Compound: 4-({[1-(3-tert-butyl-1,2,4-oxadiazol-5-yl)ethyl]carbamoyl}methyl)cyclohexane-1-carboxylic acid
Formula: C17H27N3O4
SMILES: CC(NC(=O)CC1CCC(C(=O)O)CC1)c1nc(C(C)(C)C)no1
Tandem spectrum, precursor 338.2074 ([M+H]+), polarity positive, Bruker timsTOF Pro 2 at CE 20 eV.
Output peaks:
ms2:
- {mass: 95.0861, y: 438, ann: "C7H11+"}
- {mass: 123.0809, y: 303, ann: "C8H11O+"}
- {mass: 141.0913, y: 134, ann: "C8H13O2+"}
- {mass: 153.1026, y: 93, ann: "C8H13N2O+"}
- {mass: 169.0864, y: 486, ann: "C9H13O3+"}
- {mass: 170.1292, y: 1000, ann: "C8H16N3O+"}
- {mass: 292.2027, y: 295, ann: "C16H26N3O2+"}
- {mass: 338.2080, y: 410, ann: "C17H28N3O4+"}
